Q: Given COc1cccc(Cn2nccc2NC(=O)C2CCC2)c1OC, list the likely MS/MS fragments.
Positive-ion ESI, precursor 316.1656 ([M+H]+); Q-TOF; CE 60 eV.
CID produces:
>30%: 91.055 [C7H7+] 135.045 [C8H7O2+] 136.052 [C6H6N3O+]. 5-30%: 65.039 [C5H5+] 77.039 [C6H5+]. <5%: 78.046 [C6H6+] 105.034 [C7H5O+] 106.042 [C5H4N3+].
